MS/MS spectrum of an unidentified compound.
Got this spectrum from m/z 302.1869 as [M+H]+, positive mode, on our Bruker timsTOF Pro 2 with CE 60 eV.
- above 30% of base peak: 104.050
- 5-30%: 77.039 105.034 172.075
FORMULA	C17H23N3O2
SMILES	Cc1nc(-c2ccccc2)oc1CN1CCC(O)(CN)CC1
